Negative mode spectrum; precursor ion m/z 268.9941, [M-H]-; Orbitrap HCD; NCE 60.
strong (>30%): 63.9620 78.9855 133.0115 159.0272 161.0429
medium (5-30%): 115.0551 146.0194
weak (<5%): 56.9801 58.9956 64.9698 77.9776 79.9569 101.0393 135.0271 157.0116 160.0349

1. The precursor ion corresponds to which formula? C11H9O4S2-
2. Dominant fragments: 159.0272 C10H7S-, 146.0194 C9H6S-, 133.0115 C8H5S-, 78.9855 CH3O2S-, 63.9620 O2S-
3. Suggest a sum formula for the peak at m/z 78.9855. CH3O2S-
4. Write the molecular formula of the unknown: C11H10O4S2
5. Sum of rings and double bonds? 7
6. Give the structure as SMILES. CS(=O)(=O)Cc1c(C(=O)O)sc2ccccc12
